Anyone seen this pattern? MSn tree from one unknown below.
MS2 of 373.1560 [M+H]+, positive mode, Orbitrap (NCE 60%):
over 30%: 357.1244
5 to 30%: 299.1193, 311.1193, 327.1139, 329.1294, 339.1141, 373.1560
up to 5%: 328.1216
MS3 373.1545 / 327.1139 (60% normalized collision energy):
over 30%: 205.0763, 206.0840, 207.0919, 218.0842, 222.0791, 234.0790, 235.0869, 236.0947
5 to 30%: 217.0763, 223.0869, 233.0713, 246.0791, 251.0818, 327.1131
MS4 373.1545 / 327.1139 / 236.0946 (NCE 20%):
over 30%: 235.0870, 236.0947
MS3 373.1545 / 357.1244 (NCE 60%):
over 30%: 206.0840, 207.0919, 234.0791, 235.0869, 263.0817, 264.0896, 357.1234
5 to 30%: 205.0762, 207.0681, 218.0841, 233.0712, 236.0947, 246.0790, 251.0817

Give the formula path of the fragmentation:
C23H21N2O3+, minus C2H6O gives C21H15N2O2+, minus C6H3O gives C15H12N2O+
C23H21N2O3+, minus CH4 gives C22H17N2O3+
FORMULA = C23H20N2O3
CLASS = Diphenylethers
SMILES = COc1cc2nccc(Nc3cccc(Oc4ccccc4)c3)c2cc1OC
